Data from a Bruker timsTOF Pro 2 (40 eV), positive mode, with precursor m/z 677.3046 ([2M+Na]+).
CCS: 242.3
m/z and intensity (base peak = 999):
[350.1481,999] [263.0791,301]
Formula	C18H21N3O3
Smiles	Cc1ccc(Cn2cccc(NC(=O)N3CCC(O)C3)c2=O)cc1
